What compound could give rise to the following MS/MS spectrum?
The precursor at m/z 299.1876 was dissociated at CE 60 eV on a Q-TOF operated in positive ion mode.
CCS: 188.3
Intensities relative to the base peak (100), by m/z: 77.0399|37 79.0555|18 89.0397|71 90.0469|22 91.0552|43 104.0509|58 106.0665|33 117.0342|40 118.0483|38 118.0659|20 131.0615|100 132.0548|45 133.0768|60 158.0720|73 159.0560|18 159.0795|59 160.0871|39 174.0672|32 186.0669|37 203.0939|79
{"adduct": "[M+H]+", "formula": "C17H22N4O", "smiles": "C1CC(NC(=O)c2ccc(-n3cncn3)cc2C)C(C)(C)C1"}
